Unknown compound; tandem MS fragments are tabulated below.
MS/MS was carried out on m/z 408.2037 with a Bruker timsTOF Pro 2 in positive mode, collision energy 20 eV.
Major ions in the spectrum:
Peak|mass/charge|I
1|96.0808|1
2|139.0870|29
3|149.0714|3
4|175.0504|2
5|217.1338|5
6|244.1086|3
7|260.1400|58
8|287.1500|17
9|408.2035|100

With [M+H]+ as the ion type, we get M = 408.2037 - 1.0073 = 407.1964.
With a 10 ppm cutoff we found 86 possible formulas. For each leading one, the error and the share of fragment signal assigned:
C19H26FN5O4 -1.1 ppm, 100%
C22H25N5O3 +1.7 ppm, 100%
C20H30N3O4P -2.4 ppm, 100%
Fragment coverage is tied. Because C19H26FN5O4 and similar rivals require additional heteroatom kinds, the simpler C22H25N5O3 is chosen (+1.7 ppm; RDBE 13).
Given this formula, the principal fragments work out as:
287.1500 C15H19N4O2+, loss of C7H7NO
260.1400 C14H18N3O2+, loss of C8H8N2O
217.1338 C13H17N2O+, loss of C9H9N3O2
149.0714 C8H9N2O+, loss of C14H17N3O2
139.0870 C7H11N2O+, loss of C15H15N3O2
Fragment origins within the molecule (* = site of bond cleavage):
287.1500 *CN1CCC(Nc2nc(-c3cccc(OC)c3)no2)CC1
260.1400 *CCC(CC*)Nc1nc(-c2cccc(OC)c2)no1
217.1338 *C1CCN(CC(=O)Nc2ccccc2)CC1
149.0714 *N(*)CC(=O)Nc1ccccc1
The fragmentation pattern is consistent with COc1cccc(-c2noc(NC3CCN(CC(=O)Nc4ccccc4)CC3)n2)c1, formula C22H25N5O3.
